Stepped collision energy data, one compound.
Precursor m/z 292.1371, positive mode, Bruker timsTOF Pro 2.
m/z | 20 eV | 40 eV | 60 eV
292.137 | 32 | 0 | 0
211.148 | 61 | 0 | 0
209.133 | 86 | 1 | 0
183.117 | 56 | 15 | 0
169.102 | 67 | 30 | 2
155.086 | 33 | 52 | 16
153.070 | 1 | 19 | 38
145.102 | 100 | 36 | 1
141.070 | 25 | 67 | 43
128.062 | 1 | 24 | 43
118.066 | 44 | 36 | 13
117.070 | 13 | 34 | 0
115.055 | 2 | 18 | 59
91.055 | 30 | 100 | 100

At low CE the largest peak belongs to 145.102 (C11H13+); by high CE, 91.055 (C7H7+) is largest.
1. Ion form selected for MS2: [M+H]+
2. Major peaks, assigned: 145.102 C11H13+; 141.070 C11H9+; 128.062 C10H8+; 118.066 C8H8N+; 117.070 C9H9+; 115.055 C9H7+; 91.055 C7H7+
3. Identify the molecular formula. C16H21NO2S
4. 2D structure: C#CCCCS(=O)(=O)N1CC(C)(C)C1c1ccccc1
